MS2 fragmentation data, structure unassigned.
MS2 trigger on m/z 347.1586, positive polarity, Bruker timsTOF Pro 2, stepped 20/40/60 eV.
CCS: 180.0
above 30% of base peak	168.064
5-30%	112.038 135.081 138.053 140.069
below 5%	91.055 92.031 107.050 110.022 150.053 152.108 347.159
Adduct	[M+H]+
Formula	C16H21F3N2O3
Smiles	C(F)(F)(F)CN1CCOCC1C(=O)NCc1cccc(OCC)c1
